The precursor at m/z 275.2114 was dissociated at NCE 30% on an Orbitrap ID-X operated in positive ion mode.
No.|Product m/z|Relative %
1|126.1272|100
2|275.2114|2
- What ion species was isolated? [M+H]+
- Molecular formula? C17H26N2O
- Major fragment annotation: 126.1272 C8H16N+
- Based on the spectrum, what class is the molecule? Organic acids and derivatives > Carboxylic acids and derivatives > Amino acids, peptides, and analogues
- Proposed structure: Cc1cccc(C)c1NC(=O)C1CCCCN1CCC
- Compound: Ropivacaine
